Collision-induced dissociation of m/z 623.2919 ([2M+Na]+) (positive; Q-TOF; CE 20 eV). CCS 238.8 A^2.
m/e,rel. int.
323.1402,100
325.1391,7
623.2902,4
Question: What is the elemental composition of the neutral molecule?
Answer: C14H24N2O3S
Question: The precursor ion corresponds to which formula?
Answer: C28H48N4NaO6S2+
